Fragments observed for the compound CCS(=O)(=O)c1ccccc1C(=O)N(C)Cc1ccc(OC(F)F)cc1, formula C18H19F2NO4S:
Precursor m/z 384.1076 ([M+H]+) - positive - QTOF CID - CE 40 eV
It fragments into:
107.0495:100[C7H7O+] 157.0465:92[C8H7F2O+] 168.9958:30[C7H5O3S+] 170.9927:2 197.0270:6[C9H9O3S+]
